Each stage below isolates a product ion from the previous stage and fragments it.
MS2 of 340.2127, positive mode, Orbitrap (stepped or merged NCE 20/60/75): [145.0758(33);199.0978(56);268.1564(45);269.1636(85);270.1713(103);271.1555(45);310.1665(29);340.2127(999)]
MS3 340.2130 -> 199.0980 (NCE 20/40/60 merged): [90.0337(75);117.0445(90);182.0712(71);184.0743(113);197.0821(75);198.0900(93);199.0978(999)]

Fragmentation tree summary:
C19H26N5O+ -(C8H15NO)-> C11H11N4+
Adduct: [M+H]+
Formula: C19H25N5O
Smiles: CCCC(=O)Nc1ccc(Nc2nc(C)cc(N3CCCC3)n2)cc1
